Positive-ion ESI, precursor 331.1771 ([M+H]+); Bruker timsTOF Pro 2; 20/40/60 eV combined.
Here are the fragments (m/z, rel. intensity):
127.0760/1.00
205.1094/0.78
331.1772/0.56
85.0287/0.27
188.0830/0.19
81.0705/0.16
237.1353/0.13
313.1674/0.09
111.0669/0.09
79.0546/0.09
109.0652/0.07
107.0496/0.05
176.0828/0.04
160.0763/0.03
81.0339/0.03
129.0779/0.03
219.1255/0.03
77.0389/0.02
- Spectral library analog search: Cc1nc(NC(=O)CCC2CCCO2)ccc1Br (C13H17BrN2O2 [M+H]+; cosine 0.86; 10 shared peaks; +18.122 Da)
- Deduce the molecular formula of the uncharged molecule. C17H22N4O3
- Write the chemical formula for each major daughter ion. 205.1094 C10H13N4O+, 127.0760 C7H11O2+, 85.0287 C4H5O2+
- Annotation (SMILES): O=C(CCC1CCCO1)NCc1nc(COc2ccccc2)n[nH]1
- So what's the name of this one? 3-(oxolan-2-yl)-N-{[3-(phenoxymethyl)-1H-1,2,4-triazol-5-yl]methyl}propanamide
